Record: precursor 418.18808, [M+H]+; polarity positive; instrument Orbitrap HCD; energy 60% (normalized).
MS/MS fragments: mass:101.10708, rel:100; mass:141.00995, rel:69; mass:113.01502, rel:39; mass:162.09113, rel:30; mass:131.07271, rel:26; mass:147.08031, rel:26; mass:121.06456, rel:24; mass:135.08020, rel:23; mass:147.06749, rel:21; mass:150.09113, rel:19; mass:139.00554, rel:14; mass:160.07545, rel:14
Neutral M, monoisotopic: 417.1819
Neutral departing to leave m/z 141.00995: C15H23N3O2
Molecular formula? C22H28ClN3O3
What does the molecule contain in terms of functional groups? amide, methoxy, tertiary amine, benzene ring, piperazine, aryl chloride
Inferred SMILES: COc1ccc(C(CNC(=O)COc2ccc(Cl)cc2)N2CCN(C)CC2)cc1
